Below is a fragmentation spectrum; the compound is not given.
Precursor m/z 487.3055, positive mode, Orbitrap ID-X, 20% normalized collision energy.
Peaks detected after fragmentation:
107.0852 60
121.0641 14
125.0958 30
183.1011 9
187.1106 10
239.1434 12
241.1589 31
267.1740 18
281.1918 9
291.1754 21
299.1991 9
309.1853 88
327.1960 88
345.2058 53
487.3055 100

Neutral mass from [M+H]+: 487.3055 - 1.0073 = 486.2982 Da.
For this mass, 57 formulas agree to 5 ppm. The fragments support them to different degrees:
C29H42O6 +0.2 ppm, 91%
C20H36F2N10O2 -1.8 ppm, 91%
C21H40FN8O2P -2.8 ppm, 77%
C22H40ClFN8O -3.2 ppm, 84%
Rather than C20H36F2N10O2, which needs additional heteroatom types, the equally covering C29H42O6 is selected (+0.2 ppm, RDBE 9).
Product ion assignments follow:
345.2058 C21H29O4+, loss of C8H14O2
327.1960 C21H27O3+, loss of C8H16O3
309.1853 C21H25O2+, loss of C8H18O4
241.1589 C17H21O+, loss of C12H22O5
107.0852 C8H11+, loss of C21H32O6
Fragmentation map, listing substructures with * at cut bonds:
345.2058 *CC(=O)C1(O)CCC2C3CCC4=CC(=O)CCC4(C)C3C(O)CC21C
Which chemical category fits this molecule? Steroids and steroid derivatives / Pregnane steroids
The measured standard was Hydrocortisone cypionate (C29H42O6), SMILES C(CC(=O)OCC(=O)C1(O)CCC2C3CCC4=CC(=O)CCC4(C)C3C(O)CC21C)C1CCCC1.
